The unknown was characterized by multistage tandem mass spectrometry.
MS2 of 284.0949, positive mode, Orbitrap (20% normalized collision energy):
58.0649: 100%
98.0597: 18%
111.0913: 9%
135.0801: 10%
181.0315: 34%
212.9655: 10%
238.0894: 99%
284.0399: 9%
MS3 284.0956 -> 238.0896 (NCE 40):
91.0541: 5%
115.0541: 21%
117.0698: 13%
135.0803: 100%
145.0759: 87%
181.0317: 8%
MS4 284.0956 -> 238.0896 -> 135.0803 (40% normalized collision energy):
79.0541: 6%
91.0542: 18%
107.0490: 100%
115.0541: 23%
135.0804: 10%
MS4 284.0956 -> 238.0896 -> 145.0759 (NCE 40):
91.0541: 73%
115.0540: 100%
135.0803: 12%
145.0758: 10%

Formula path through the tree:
C13H18NO4S+ -(CH2O2)-> C12H16NO2S+
- Which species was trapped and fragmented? [M+H]+
- What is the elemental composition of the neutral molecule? C13H17NO4S
- Molecular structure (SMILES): c12cc(S(=O)(=O)N(C)C(C)C(=O)O)ccc1CCC2
